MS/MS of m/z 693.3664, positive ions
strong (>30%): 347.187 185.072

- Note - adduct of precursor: [2M+H]+
- Formula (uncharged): C21H22N4O
- Connectivity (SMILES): n1c(C)c(C)nc2ccc(C(=O)N3CCC(Nc4ccccc4)C3)cc12
- Common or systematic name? 1-(2,3-dimethylquinoxaline-6-carbonyl)-N-phenylpyrrolidin-3-amine
- Instrument: Bruker timsTOF Pro 2
- Collision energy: stepped 20/40/60 eV
- CCS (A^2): 254.7
